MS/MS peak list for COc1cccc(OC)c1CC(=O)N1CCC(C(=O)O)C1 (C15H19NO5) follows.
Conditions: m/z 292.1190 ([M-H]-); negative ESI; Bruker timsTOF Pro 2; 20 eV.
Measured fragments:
# low abundance [0-5%]
121.0293 162.0562 201.0798 216.1033
# less abundant [5-30%]
136.0529 151.0765
# abundant [30-100%]
114.0555 292.1192
